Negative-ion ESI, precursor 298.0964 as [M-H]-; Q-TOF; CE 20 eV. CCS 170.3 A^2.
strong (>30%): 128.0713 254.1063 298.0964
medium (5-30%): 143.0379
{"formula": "C13H18ClN3O3", "precursor_ion": "C13H17ClN3O3-", "fragments": "254.1063 C12H17ClN3O-; 143.0379 C6H8ClN2-; 128.0713 C6H10NO2-", "name": "1-[2-(4-chloro-3,5-dimethyl-1H-pyrazol-1-yl)acetyl]piperidine-3-carboxylic acid", "smiles": "Cc1nn(CC(=O)N2CCCC(C(=O)O)C2)c(C)c1Cl"}
